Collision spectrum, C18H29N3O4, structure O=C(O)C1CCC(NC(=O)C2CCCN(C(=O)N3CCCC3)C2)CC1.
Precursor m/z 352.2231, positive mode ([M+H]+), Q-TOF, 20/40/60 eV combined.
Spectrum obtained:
81.071:7 84.081:13 98.061:14 111.092:7 112.077:12 126.092:14 155.082:9 209.129:39 237.161:8 263.140:9 281.151:12 352.224:100
